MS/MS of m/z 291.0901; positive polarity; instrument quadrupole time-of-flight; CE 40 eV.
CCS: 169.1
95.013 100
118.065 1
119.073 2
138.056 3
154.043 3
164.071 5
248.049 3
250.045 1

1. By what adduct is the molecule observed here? [M+H]+
2. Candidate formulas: C12H18O6S (+1.4 ppm), C15H15ClN2O2 (+2.1 ppm), C10H15FN4O3S (-7.1 ppm); 50 CHNOPSFCl formulas within 10 ppm
3. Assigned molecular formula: C15H15ClN2O2
4. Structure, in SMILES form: c1ccc(C(=O)N2CCN(c3cccc(Cl)c3)CC2)o1
